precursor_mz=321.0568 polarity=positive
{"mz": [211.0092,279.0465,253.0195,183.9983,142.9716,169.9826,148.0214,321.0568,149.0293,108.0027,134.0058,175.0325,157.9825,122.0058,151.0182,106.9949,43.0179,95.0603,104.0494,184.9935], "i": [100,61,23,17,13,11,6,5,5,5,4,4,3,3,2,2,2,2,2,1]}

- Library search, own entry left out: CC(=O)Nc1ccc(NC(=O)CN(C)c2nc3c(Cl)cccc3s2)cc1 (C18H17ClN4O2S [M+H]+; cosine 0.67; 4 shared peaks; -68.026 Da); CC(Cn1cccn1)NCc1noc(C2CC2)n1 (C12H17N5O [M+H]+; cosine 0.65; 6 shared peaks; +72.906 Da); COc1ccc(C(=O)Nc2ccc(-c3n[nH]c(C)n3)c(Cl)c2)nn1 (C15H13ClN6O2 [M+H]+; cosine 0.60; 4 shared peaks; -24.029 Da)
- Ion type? [M+H]+
- Determine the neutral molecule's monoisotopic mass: 320.0499
- Candidate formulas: C10H18ClFO6S (-0.4 ppm), C14H13ClN4OS (-1.1 ppm), C9H13ClF4N4S (+3.0 ppm), C11H20Cl2FO3P (-5.0 ppm); 47 CHNOPSFCl formulas within 5 ppm
- What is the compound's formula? C14H13ClN4OS
- Report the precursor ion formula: C14H14ClN4OS+
- SMILES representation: CC(=O)N(CCn1cccn1)c1nc2c(Cl)cccc2s1
- MS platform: Orbitrap ID-X, MSn scans merged into one pseudo-MS2
- CE: stepped or merged NCE 20/30/40/60
